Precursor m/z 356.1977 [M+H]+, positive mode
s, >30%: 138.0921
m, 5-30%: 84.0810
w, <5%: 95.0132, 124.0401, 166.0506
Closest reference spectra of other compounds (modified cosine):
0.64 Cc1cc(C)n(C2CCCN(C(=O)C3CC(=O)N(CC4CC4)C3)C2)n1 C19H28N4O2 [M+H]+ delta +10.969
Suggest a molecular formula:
C20H25N3O3
Translate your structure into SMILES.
CN(CC1CCCN1C(=O)CCNC(=O)c1ccoc1)c1ccccc1
Which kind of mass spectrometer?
Bruker timsTOF Pro 2
Energy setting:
40 eV
CCS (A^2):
181.0
